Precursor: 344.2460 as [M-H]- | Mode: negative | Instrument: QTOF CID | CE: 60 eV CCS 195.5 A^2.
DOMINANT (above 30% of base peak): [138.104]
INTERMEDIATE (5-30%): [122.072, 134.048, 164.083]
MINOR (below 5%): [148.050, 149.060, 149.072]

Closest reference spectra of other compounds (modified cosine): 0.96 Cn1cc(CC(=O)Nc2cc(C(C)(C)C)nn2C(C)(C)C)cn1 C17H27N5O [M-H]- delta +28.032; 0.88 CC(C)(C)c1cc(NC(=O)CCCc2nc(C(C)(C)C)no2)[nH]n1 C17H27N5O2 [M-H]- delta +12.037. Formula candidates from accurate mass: C19H31N5O (+1.2 ppm), C17H36N3O2P (-3.6 ppm), C14H31F4N5 (+5.0 ppm), C16H35N5OS (-8.6 ppm); 9 CHNOPSFCl formulas within 10 ppm. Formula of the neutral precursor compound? C19H31N5O. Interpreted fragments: 164.083 C8H10N3O-; 149.072 C8H9N2O-; 149.060 C7H7N3O-; 138.104 C7H12N3-; 122.072 C6H8N3-. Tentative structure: Cc1nn(C)c(C)c1CC(=O)Nc1cc(C(C)(C)C)nn1C(C)(C)C.
